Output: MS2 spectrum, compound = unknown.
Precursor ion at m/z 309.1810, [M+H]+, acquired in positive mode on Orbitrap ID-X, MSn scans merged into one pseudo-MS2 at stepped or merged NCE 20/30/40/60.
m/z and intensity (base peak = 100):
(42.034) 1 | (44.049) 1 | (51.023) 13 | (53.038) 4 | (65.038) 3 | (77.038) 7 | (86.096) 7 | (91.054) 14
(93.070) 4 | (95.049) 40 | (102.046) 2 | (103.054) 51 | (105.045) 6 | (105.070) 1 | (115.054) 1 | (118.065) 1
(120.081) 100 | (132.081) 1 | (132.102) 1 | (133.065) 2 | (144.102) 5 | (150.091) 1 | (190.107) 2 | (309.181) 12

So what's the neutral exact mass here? 308.1736. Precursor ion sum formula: C16H25N2O4+. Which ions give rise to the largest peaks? 120.081 C8H10N+, 103.054 C8H7+, 95.049 C6H7O+, 91.054 C7H7+, 51.023 C4H3+. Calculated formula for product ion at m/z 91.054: C7H7+. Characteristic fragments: 91.054 = benzyl/tropylium, 86.096 = leucine/isoleucine immonium, 77.038 = phenyl. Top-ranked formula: C16H24N2O4. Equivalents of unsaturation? 6. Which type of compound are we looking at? Peptidomimetics / Hybrid peptides. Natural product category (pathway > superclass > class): Amino acids and Peptides; Small peptides; Dipeptides. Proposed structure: C(CC(C)C)(NC(=O)C(O)C(N)Cc1ccccc1)C(=O)O. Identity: Bestatin. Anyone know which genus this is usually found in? Streptomyces.
